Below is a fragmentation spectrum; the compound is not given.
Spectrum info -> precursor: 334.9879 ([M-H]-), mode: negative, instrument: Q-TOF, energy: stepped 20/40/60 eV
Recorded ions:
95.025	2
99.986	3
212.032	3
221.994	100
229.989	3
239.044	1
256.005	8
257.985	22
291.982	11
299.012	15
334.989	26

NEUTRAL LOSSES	ClH (hydrogen chloride) to 299.012
FORMULA	C12H8ClF3N2O2S
SMILES	c1(CNC(=O)c2ccc(C(F)(F)F)cc2Cl)csc(=O)[nH]1
